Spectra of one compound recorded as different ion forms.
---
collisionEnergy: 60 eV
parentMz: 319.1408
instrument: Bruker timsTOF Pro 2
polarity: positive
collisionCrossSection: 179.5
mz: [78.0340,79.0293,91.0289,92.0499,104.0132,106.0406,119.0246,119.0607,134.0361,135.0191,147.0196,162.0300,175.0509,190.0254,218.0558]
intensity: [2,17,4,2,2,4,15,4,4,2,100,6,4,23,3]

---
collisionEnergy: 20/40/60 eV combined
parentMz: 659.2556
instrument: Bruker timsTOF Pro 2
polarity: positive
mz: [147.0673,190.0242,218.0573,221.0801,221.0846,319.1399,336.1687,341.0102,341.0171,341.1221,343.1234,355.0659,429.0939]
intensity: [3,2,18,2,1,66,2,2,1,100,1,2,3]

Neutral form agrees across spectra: 318.1335 from 319.1408 as [M+H]+, 318.1332 from 659.2556 as [2M+Na]+.
FORMULA: C15H18N4O4
FRAGMENTS: from the [M+H]+ precursor, 190.0254 C8H4N3O3+; 175.0509 C9H7N2O2+; 162.0300 C7H4N3O2+; 147.0196 C7H3N2O2+; 134.0361 C6H4N3O+
SMILES: CCn1c(=O)[nH]c(=O)c2cc(C(=O)NCC3CCOC3)cnc21
